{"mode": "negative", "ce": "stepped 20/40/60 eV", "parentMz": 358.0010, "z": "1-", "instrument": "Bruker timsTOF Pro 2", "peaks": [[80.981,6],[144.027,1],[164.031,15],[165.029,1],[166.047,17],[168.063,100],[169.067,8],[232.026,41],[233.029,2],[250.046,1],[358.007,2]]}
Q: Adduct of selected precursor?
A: [M-H]-
Q: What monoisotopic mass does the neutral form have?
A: 359.0098
Q: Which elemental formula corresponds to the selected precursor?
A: C14H10F2NO4S2-
Q: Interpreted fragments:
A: 168.063 C9H8F2N-; 166.047 C9H6F2N-; 80.981 C4HS-
Q: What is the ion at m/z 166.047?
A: C9H6F2N-
Q: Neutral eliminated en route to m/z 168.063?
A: C5H2O4S2
Q: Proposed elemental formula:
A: C14H11F2NO4S2
Q: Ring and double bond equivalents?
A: 9
Q: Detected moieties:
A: carboxylic acid; aniline nitrogen; sulfonamide; benzene ring; thiophene; aryl fluoride
Q: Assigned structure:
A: c1c(F)c(F)cc2c1CCCN2S(=O)(=O)c1cc(C(=O)O)cs1
